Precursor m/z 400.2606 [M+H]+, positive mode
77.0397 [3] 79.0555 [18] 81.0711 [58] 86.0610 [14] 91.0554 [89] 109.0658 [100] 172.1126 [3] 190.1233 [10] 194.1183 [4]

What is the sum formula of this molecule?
C23H33N3O3
Annotated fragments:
109.0658 C7H9O+; 91.0554 C7H7+; 81.0711 C6H9+
SMILES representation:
O=C(NCC1CC(O)CN1Cc1ccccc1)C1CCCCC1N1CCCC1=O
Which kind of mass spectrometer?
Bruker timsTOF Pro 2
Which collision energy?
60 eV
Collision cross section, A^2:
191.2
